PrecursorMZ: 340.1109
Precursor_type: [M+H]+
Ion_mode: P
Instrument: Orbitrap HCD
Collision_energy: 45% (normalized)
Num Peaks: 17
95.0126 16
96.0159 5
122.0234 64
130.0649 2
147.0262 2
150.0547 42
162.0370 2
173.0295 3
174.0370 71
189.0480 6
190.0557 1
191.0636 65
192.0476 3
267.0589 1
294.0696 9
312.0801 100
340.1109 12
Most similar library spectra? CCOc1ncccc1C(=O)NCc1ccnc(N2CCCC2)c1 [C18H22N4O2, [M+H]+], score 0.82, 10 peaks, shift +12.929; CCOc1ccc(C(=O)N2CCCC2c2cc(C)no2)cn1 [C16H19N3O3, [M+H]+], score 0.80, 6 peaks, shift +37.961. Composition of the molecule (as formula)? C18H17N3O2S. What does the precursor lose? C2H4 (ethylene) to 312.0801; C2H6O (ethanol) to 294.0696. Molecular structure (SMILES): CCOc1ccc(C(=O)NCc2cncc(-c3cccs3)c2)cn1.
